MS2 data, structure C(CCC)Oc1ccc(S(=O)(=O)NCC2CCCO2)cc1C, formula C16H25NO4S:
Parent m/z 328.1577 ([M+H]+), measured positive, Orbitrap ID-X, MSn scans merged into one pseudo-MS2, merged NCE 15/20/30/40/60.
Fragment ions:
m/z:57.0697; height:16; ann:C4H9+ / m/z:77.0384; height:17; ann:C6H5+ / m/z:79.0539; height:26; ann:C6H7+ / m/z:84.0804; height:100; ann:C5H10N+ / m/z:123.0437; height:13 / m/z:227.0736; height:64; ann:C11H15O3S+ / m/z:328.1576; height:30; ann:C16H26NO4S+
